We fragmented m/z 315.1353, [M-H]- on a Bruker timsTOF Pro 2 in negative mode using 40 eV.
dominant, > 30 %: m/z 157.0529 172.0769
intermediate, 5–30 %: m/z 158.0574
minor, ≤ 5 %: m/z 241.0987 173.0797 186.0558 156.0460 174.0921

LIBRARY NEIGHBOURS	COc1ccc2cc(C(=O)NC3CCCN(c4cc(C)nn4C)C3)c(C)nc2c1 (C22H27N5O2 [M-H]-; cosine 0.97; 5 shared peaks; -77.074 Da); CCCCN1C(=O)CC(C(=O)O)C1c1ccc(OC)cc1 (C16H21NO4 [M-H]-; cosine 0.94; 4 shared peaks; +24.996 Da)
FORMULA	C17H20N2O4
SMILES	COc1ccc2cc(C(=O)NC(C(=O)O)C(C)C)c(C)nc2c1
